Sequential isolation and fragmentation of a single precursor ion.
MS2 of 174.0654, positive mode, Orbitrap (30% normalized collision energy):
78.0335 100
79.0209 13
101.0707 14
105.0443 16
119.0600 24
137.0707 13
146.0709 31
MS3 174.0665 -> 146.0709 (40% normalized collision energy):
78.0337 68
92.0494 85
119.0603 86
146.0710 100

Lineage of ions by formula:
C9H8N3O+ -(CO)-> C8H8N3+
Q: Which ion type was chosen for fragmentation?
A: [M+H-H2O]+
Q: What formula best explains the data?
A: C9H9N3O2
Q: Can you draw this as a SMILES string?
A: Cc1cc(C)n2nc(C(=O)O)cc2n1
